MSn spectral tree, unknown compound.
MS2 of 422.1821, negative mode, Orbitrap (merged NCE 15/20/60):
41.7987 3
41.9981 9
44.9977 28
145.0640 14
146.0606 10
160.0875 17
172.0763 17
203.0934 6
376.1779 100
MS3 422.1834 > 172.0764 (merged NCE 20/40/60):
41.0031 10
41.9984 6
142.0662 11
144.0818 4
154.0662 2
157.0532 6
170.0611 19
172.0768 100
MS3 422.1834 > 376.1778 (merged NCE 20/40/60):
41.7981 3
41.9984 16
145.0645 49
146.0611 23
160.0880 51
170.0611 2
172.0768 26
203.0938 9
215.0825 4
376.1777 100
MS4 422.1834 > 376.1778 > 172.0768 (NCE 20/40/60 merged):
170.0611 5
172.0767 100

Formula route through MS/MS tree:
C22H24N5O4- -(C11H14N4O3)-> C11H10NO-
C22H24N5O4- -(CH2O2)-> C21H22N5O2- -(C10H12N4O)-> C11H10NO-
- Which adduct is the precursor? [M+HCOO]-
- What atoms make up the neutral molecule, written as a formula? C21H23N5O2
- In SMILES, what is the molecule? n1c(C)c2cc(C(=O)NC(C)c3ccc4c(c3)CCC(=O)N4)c(C)nc2n1C
